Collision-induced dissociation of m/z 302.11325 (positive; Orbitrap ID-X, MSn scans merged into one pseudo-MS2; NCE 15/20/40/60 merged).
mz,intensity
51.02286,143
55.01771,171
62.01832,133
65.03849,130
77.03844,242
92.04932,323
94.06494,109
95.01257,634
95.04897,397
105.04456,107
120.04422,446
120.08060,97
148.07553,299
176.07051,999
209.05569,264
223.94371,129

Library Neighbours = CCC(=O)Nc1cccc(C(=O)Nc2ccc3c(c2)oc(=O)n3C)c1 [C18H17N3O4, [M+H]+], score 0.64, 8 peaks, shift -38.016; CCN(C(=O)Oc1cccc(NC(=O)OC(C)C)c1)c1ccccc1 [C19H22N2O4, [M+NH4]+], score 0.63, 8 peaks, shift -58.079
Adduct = [M+H]+
Candidate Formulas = C15H15N3O4 (-0.9 ppm), C15H21ClFNS (-2.5 ppm), C8H21ClN5O3P (-3.6 ppm), C10H18F3N3O2S (-4.0 ppm); 18 CHNOPSFCl formulas within 5 ppm
Formula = C15H15N3O4
Rdbe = 10
Groups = amide; benzene ring; furan
Smiles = O=C(CCC(=O)Nc1ccccc1)NNC(=O)c1ccco1
